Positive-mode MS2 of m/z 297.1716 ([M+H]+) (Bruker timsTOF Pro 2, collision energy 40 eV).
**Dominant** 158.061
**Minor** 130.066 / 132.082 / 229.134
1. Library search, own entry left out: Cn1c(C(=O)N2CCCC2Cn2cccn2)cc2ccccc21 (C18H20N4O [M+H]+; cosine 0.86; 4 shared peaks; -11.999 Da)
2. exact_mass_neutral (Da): 296.1637
3. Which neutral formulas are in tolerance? C9H22ClFN8 (+1.1 ppm), C17H20N4O (+2.1 ppm), C12H20F4N4 (+6.5 ppm), C14H30ClO2P (-9.7 ppm); 20 CHNOPSFCl formulas within 10 ppm
4. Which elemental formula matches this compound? C17H20N4O
5. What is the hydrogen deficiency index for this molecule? 10
6. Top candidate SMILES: Cc1[nH]c2ccccc2c1C(=O)NCC(C)Cn1ccnc1
